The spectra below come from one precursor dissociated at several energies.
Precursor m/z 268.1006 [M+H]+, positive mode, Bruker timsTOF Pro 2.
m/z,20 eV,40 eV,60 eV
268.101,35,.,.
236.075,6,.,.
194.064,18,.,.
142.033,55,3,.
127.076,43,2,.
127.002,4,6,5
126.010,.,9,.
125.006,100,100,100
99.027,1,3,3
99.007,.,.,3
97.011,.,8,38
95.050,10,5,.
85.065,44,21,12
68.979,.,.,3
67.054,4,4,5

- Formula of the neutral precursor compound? C13H17NO3S
- Can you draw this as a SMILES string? COC(=O)CC(NC(=O)c1sccc1C)C1CC1
- Which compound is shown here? methyl 3-cyclopropyl-3-[(3-methylthiophen-2-yl)formamido]propanoate
